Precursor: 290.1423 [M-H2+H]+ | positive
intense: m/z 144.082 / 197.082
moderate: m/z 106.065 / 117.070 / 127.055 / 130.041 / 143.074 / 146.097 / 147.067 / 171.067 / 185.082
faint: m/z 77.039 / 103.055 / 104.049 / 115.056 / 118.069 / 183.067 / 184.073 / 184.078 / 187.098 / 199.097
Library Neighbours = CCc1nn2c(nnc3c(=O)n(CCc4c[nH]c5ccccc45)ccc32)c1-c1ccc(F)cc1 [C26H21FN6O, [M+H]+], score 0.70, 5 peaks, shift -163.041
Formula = C17H17N5
Groups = aniline nitrogen, benzene ring, pyridine, pyrrolidine
Smiles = c1ccc(N2CCC(Nc3ccc4nccnc4n3)C2)cc1
Instrument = Bruker timsTOF Pro 2
Collision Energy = 40 eV
Ccs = 159.3
